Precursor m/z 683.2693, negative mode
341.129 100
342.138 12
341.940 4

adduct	[2M-H]-
formula	C19H19FN2O3
instrument	Bruker timsTOF Pro 2
collision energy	40 eV
ccs	258.9
